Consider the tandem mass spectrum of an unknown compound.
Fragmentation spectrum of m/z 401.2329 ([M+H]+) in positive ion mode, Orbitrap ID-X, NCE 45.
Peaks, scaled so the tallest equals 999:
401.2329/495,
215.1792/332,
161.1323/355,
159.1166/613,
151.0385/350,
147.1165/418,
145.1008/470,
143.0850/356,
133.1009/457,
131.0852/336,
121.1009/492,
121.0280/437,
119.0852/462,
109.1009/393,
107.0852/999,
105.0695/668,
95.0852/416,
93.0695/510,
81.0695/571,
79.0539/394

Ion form [M+H]+; neutral M computed as 401.2329 - 1.0073 = 400.2256.
Q: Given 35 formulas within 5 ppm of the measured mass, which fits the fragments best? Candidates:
C17H32N6O3S -0.1 ppm, 100%
C24H32O5 +1.6 ppm, 100%
C22H34F2O2S +2.2 ppm, 100%
Parsimony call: C24H32O5 (+1.6 ppm, RDBE 9) beats C17H32N6O3S, which covers the fragments equally but needs more heteroatom kinds.
Consistent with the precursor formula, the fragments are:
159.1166 C12H15+, loss of C12H18O5
145.1008 C11H13+, loss of C13H20O5
133.1009 C10H13+, loss of C14H20O5
121.1009 C9H13+, loss of C15H20O5
119.0852 C9H11+, loss of C15H22O5
107.0852 C8H11+, loss of C16H22O5
105.0695 C8H9+, loss of C16H24O5
93.0695 C7H9+, loss of C17H24O5
81.0695 C6H9+, loss of C18H24O5
Identified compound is Desacetylcinobufagin; C24H32O5; CC12CCC(O)CC1CCC1C2CCC2(C)C(c3ccc(=O)oc3)C(O)C3OC132
